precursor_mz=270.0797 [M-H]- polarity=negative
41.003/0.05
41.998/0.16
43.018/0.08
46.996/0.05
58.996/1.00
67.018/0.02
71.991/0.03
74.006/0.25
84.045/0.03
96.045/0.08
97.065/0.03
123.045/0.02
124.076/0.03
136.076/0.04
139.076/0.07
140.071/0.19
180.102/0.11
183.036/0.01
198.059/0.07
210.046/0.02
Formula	C12H17NO4S
Fragments	180.102 C10H14NO2-, 140.071 C7H10NO2-, 74.006 C2H4NS-, 58.996 C2H3S-, 41.998 CNO-
Smiles	O=C(O)C1CC(NC(=O)C2CC3CCC2O3)CS1
Instrument	Orbitrap ID-X
Collision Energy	NCE 60
